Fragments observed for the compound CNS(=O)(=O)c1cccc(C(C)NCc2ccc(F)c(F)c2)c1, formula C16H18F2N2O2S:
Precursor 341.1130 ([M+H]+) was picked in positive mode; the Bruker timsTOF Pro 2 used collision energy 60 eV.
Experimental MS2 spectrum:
large (30-100%): 77.0386 [C6H5+], 103.0543 [C8H7+], 127.0358 [C7H5F2+], 105.0703 [C8H9+], 79.0544 [C6H7+], 93.9961 [CH4NO2S+]
